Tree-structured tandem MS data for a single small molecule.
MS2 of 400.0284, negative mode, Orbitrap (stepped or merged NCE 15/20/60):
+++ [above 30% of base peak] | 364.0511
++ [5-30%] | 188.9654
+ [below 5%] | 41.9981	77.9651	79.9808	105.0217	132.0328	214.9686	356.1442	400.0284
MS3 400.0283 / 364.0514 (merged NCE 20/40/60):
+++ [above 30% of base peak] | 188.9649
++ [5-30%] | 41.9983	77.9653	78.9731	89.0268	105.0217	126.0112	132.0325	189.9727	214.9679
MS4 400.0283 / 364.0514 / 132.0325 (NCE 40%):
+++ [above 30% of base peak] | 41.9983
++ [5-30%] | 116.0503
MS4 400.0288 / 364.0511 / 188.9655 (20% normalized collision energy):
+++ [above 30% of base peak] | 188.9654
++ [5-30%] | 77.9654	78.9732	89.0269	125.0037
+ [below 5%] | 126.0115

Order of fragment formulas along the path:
C16H16Cl2N3O3S-, minus ClH gives C16H15ClN3O3S-
Precursor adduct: [M+Cl]-
Composition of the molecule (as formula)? C16H16ClN3O3S
Which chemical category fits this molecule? Benzenoids > Benzene and substituted derivatives > Benzenesulfonamides
SMILES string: CC1Cc2ccccc2N1NC(=O)c1ccc(Cl)c(S(N)(=O)=O)c1
Identify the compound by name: Indapamide
